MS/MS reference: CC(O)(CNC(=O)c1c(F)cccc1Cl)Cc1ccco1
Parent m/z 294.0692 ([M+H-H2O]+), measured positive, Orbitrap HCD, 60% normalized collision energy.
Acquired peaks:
156.985 : 100
121.065 : 34
103.054 : 7
95.049 : 39
93.070 : 84
91.054 : 62
81.033 : 33
79.054 : 2
77.038 : 7
55.018 : 8
53.039 : 10
51.023 : 2
